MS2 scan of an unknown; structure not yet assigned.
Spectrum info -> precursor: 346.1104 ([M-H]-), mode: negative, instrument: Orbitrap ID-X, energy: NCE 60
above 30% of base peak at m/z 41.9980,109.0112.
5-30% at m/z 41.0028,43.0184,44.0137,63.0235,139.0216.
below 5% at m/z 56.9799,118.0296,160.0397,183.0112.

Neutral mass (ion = [M-H]-): 346.1104 + 1.0073 = 347.1177 Da.
Accurate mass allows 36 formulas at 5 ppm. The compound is C18H21NO4S (-4.2 ppm, 9 rings plus double bonds).
Interpreting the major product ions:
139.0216 C7H7OS-, loss of C11H13NO3
109.0112 C6H5S-, loss of C12H15NO4
63.0235 C5H3-, loss of C13H17NO4S
44.0137 CH2NO-, loss of C17H18O3S
43.0184 C2H3O-, loss of C16H17NO3S
41.9980 CNO-, loss of C17H20O3S; cyanate
41.0028 C2HO-, loss of C16H19NO3S
Matched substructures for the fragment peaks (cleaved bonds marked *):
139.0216 *c1cc2c(s1)CCOC2
Final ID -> COc1ccc(C(CCO)NC(=O)c2cc3c(s2)CCOC3)cc1 | C18H21NO4S
